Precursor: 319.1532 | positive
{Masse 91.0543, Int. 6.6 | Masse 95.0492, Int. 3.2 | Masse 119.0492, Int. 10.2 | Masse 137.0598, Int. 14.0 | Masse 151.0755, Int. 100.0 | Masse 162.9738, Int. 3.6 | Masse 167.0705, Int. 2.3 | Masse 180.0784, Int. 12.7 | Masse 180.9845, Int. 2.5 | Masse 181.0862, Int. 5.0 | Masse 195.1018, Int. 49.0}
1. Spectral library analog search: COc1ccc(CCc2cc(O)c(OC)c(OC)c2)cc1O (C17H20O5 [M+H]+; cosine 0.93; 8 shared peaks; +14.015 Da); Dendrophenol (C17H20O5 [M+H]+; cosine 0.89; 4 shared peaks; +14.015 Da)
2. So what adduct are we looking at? [M+H]+
3. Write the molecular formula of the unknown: C18H22O5
4. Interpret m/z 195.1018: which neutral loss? C7H8O2
5. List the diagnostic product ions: 91.0543 = benzyl/tropylium
6. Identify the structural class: Phenylpropanoids and polyketides / Stilbenes
7. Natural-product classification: Shikimates and Phenylpropanoids / Stilbenoids
8. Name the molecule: Erianin
9. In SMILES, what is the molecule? c1(OC)cc(CCc2ccc(OC)c(O)c2)cc(OC)c1OC
10. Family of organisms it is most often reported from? Orchidaceae
11. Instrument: Orbitrap ID-X
12. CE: NCE 30
